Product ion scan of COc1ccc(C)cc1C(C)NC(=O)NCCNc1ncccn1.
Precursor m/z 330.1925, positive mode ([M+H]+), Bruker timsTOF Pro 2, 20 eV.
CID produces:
182.104 10% C7H12N5O+, 165.078 29% C7H9N4O+, 149.097 100% C10H13O+, 139.098 6% C6H11N4+, 122.072 4% C6H8N3+
CCS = 182.3
